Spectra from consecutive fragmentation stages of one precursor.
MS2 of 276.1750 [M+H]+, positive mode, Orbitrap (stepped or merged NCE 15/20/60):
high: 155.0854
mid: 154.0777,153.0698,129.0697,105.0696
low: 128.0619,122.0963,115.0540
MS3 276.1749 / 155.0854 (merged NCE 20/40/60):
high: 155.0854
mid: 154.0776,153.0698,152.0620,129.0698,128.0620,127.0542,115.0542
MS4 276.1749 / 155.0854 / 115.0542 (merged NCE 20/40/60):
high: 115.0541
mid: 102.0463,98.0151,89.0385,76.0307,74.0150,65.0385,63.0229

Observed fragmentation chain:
C20H22N+, minus C8H11N gives C12H11+, minus C3H4 gives C9H7+
Which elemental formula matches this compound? C20H21N. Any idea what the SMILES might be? CC(NC(C)c1cccc2ccccc12)c1ccccc1.
